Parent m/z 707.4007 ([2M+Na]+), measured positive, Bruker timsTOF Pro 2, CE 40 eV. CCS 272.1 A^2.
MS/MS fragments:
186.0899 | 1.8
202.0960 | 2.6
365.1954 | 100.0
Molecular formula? C19H26N4O2. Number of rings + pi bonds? 9. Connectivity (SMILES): CCC(C)n1nc(NC(=O)N2CCc3c(cccc3OC)C2)cc1C.
